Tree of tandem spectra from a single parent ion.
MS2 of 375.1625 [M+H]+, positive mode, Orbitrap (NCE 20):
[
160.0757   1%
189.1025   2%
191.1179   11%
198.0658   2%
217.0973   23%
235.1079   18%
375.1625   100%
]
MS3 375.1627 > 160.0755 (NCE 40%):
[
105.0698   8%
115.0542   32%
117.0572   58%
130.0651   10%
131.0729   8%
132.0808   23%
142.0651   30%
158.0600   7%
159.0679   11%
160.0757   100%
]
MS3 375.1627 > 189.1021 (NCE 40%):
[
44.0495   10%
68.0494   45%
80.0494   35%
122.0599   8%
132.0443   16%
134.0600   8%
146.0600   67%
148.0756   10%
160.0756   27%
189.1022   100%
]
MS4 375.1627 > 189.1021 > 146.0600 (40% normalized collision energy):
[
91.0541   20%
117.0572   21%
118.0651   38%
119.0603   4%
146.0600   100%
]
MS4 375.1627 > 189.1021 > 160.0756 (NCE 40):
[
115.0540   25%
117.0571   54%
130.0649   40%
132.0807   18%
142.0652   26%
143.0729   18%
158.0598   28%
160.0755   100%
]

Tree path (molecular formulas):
C19H21F2N4O2+ -(C9H11F2N3O)-> C10H10NO+
C19H21F2N4O2+ -(C8H8F2N2O)-> C11H13N2O+ -(C2H5N)-> C9H8NO+
C19H21F2N4O2+ -(C8H8F2N2O)-> C11H13N2O+ -(CH3N)-> C10H10NO+
1. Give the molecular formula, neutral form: C19H20F2N4O2
2. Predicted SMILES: CC(NC(=O)N1CC2CC(C1)c1cccc(=O)n1C2)c1c(F)cncc1F
